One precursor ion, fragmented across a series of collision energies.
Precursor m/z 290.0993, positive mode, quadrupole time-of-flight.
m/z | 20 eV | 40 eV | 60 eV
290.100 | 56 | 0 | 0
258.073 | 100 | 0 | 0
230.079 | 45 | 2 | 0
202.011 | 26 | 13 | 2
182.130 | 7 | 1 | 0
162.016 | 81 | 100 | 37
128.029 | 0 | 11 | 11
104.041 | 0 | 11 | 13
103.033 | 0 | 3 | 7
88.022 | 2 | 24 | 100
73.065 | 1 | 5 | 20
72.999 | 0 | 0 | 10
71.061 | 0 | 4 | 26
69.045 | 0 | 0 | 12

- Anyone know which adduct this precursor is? [M+H]+
- Proposed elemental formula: C11H19N3O2S2
- Report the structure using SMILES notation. COC(=O)C(Sc1nnc(N(C)C)s1)C(C)(C)C
- Structure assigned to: methyl 2-{[5-(dimethylamino)-1,3,4-thiadiazol-2-yl]sulfanyl}-3,3-dimethylbutanoate
